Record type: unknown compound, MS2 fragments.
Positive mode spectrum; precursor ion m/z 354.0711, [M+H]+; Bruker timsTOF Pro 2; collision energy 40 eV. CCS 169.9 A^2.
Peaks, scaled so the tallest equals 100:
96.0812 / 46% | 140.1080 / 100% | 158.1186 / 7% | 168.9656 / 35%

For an [M+H]+ ion, the uncharged species has mass 354.0711 - 1.0073 = 353.0638 Da.
Elemental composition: C16H20BrNO3, +3.3 ppm, RDBE 7.
Proposed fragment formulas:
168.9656 C7H6Br+, loss of C9H15NO3
158.1186 C8H16NO2+, loss of C8H5BrO
140.1080 C8H14NO+, loss of C8H7BrO2
96.0812 C6H10N+, loss of C10H11BrO3
The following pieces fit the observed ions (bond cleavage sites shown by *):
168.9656 *Cc1cccc(Br)c1
158.1186 *N1CCCC(CCC(=O)O)C1
96.0812 *CC1CCCN(*)C1
With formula C16H20BrNO3, the structure that explains the spectrum is O=C(O)CCC1CCCN(C(=O)Cc2cccc(Br)c2)C1.
